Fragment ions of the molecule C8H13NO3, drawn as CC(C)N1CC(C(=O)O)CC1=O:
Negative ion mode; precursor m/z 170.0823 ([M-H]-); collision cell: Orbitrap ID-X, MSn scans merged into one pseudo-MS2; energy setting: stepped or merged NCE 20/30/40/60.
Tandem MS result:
Product m/z = 170.082,126.092,140.071,112.077
RA = 1.00,0.15,0.04,0.04
ion = C8H12NO3-,C7H12NO-,C7H10NO2-,C6H10NO-
